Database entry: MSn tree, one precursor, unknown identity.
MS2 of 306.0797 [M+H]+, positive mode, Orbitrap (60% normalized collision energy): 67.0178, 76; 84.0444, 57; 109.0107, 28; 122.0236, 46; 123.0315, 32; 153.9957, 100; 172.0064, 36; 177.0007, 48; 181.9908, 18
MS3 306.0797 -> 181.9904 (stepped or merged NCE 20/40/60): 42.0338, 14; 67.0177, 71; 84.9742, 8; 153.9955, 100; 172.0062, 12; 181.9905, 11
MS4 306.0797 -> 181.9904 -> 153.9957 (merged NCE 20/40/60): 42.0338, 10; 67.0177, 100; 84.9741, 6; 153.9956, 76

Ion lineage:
C15H16NO4S+ -(C8H12O)-> C7H4NO3S+ -(CO)-> C6H4NO2S+
1. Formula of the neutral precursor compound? C15H15NO4S
2. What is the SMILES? CCOC(=O)c1c(C)[nH]c(=O)c(Sc2ccccc2)c1O
